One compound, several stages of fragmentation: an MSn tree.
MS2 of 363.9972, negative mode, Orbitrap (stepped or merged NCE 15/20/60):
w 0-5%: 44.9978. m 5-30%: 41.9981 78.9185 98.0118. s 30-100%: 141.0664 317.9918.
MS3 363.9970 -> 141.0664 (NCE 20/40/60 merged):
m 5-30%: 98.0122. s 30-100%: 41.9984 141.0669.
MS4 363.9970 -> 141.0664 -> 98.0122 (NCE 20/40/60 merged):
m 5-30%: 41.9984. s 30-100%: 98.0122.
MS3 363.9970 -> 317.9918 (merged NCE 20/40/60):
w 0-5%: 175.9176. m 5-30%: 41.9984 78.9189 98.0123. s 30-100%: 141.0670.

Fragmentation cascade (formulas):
C11H15BrN3O4S- -(C5H6BrNO2S)-> C6H9N2O2- -(C3H7)-> C3H2N2O2-
C11H15BrN3O4S- -(CH2O2)-> C10H13BrN3O2S-
How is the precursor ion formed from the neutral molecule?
[M+HCOO]-
Which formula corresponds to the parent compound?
C10H14BrN3O2S
Write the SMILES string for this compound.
CC(C)C(NC(=O)Nc1cscc1Br)C(N)=O
